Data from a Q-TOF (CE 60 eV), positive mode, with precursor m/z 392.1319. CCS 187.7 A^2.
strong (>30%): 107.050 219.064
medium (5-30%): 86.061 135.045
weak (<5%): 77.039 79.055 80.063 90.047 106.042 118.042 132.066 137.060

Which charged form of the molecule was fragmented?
[M+H]+
Exact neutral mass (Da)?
391.1243
What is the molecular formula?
C17H20F3NO6
Key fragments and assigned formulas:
219.064 C10H10F3O2+; 137.060 C8H9O2+; 86.061 C4H8NO+
Do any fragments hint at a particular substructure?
77.039 = phenyl
State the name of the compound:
4-{3-[3-methoxy-4-(2,2,2-trifluoroethoxy)phenyl]propanoyl}morpholine-2-carboxylic acid
Write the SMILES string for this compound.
COc1cc(CCC(=O)N2CCOC(C(=O)O)C2)ccc1OCC(F)(F)F
